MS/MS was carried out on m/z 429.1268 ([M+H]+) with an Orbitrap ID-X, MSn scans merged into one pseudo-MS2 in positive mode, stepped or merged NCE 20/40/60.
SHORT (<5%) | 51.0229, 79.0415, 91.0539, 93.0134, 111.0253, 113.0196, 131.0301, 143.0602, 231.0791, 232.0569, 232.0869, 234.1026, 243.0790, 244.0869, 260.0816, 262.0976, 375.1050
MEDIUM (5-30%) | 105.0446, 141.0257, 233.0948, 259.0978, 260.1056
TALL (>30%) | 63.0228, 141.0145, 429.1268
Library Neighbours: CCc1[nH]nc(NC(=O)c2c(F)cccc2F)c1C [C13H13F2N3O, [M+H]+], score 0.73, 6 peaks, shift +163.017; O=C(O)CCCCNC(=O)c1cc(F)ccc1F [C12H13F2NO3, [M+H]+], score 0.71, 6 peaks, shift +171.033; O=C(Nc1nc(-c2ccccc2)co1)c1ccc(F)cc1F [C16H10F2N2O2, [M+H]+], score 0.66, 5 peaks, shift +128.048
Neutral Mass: 428.1197
Candidate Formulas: C23H14F2N6O (-0.4 ppm), C16H23ClF6O4 (+1.4 ppm), C12H25ClF4N6S2 (-2.7 ppm), C11H27Cl2FN6O4S (+4.6 ppm); 128 CHNOPSFCl formulas within 5 ppm
Formula: C23H14F2N6O
Precursor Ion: C23H15F2N6O+
Fragments: 141.0145 C7H3F2O+; 113.0196 C6H3F2+; 93.0134 C6H2F+; 63.0228 C5H3+
Smiles: O=C(Nc1cccc(-c2ccc3nnc(-c4ccncc4)n3n2)c1)c1c(F)cccc1F
